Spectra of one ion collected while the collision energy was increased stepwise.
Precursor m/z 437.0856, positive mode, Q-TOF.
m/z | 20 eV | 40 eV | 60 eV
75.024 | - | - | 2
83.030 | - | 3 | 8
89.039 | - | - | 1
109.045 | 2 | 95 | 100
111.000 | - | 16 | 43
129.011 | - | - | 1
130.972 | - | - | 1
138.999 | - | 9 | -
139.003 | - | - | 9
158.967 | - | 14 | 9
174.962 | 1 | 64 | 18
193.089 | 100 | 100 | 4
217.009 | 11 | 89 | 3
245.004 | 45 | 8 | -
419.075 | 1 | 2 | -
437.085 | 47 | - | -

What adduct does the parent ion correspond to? [M+H]+. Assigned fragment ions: 245.004 C10H10ClO3S+; 174.962 C6H4ClO2S+; 158.967 C6H4ClOS+; 111.000 C6H4Cl+; 109.045 C7H6F+. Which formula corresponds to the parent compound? C19H18ClFN4O3S. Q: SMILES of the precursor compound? O=C(CCCS(=O)(=O)c1ccc(Cl)cc1)Nc1ncn(Cc2cccc(F)c2)n1. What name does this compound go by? 4-(4-chlorobenzenesulfonyl)-N-{1-[(3-fluorophenyl)methyl]-1H-1,2,4-triazol-3-yl}butanamide.
